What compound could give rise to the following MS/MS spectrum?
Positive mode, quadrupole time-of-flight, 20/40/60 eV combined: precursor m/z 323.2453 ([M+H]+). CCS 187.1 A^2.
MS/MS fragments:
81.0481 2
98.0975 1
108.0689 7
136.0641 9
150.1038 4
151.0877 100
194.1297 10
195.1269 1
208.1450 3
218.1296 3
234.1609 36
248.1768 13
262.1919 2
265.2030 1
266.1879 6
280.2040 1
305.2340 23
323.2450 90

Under [M+H]+, neutral M equals 323.2453 - 1.0073 = 322.2380 Da.
There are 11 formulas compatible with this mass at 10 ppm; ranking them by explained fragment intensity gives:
C17H30N4O2 +3.6 ppm, 85%
C12H31ClN8 +6.2 ppm, 53%
C10H27FN10O +8.3 ppm, 43%
Best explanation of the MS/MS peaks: C17H30N4O2 (+3.6 ppm, RDBE 5).
Fragment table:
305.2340 C17H29N4O+, loss of water (H2O)
266.1879 C14H24N3O2+, loss of C3H7N
248.1768 C14H22N3O+, loss of C3H9NO
234.1609 C13H20N3O+, loss of C4H11NO
194.1297 C10H16N3O+, loss of C7H15NO
151.0877 C8H11N2O+, loss of C9H20N2O
150.1038 C8H12N3+, loss of C9H19NO2
136.0641 C7H8N2O+, loss of C10H23N2O
108.0689 C6H8N2+, loss of C11H23N2O2
Match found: C17H30N4O2 / CC(C)c1cc(C(=O)N2CCN(CC(C)(C)O)C(C)C2)nn1C
